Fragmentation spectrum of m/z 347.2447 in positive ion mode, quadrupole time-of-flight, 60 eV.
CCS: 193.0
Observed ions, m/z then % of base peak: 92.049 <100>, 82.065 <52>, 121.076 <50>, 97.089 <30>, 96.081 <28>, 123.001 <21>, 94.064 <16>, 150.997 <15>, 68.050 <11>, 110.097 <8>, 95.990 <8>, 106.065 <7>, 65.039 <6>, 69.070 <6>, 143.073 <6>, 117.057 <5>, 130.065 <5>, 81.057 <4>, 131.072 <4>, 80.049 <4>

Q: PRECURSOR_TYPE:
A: [M+H]+
Q: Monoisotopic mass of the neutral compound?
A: 346.2369
Q: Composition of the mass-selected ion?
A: C19H31N4O2+
Q: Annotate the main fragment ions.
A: 121.076 C7H9N2+; 97.089 C6H11N+; 96.081 C6H10N+; 92.049 C6H6N+; 82.065 C5H8N+
Q: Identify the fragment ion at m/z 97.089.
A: C6H11N+
Q: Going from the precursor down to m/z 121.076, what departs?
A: C12H22N2O2
Q: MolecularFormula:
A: C19H30N4O2
Q: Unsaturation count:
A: 7
Q: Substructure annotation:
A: methoxy; secondary amine; tertiary amine; carbamate; pyridine; piperidine
Q: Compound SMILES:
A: COC(=O)N1CCC(NC2CCN(Cc3ccccn3)CC2C)CC1
